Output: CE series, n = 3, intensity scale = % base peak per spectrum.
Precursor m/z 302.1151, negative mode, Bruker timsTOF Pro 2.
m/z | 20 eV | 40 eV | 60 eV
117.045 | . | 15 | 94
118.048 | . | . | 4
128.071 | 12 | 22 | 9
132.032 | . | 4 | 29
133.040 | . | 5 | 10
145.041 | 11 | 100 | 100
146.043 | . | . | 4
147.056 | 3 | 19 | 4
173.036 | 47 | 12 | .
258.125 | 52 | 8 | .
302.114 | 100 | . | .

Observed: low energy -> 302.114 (C15H16N3O4-) base peak; high energy -> 145.041 (C8H5N2O-) base peak.
Adduct: [M-H]-
Formula: C15H17N3O4
Smiles: O=C(O)C1CCCN(C(=O)Cn2c(=O)[nH]c3ccccc32)C1
Name: 1-[2-(2-oxo-2,3-dihydro-1H-1,3-benzodiazol-1-yl)acetyl]piperidine-3-carboxylic acid
